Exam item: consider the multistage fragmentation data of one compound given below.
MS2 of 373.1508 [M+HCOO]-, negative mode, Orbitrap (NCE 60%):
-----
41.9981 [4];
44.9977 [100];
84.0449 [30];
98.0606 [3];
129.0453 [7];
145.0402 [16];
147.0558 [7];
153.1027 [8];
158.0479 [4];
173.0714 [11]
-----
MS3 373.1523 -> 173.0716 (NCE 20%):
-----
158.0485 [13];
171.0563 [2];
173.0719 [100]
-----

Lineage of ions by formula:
C18H21N4O5- -(C8H12N2O4)-> C10H9N2O-
{"formula": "C17H20N4O3", "smiles": "O=C1CC(C(=O)N2CCN(C(=O)C3CC3)CC2)c2cccnc2N1"}
